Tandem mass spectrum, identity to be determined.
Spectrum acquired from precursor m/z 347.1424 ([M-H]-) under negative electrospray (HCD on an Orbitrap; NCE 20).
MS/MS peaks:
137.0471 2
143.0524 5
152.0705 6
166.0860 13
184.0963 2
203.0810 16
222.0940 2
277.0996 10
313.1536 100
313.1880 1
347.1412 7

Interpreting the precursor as [M-H]- gives M = 347.1424 + 1.0073, i.e. 348.1497 Da.
Exam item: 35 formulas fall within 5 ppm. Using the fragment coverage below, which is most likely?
C15H28ClF3OS -1.4 ppm, 84%
C18H24N2O3S -3.1 ppm, 99%
C9H26FN6O3PS -3.4 ppm, 87%
C10H26ClFN6O2S -3.9 ppm, 86%
Top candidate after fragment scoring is C18H24N2O3S at -3.1 ppm with RDBE 8.
Going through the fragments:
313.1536 C18H21N2O3-, loss of hydrogen sulfide (H2S)
203.0810 C11H11N2O2-, loss of C7H12OS
166.0860 C9H12NO2-, loss of C9H11NOS
152.0705 C8H10NO2-, loss of C10H13NOS
143.0524 C7H11OS-, loss of C11H12N2O2
Product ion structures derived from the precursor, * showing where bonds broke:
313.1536 *C(CC)C(=O)N(CC(=O)Nc1cccc(C)c1C)C(=O)C(*)CC
This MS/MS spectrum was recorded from O=C(CN1C(=O)C(CC)SC(CC)C1=O)Nc1cccc(C)c1C, which has the formula C18H24N2O3S.
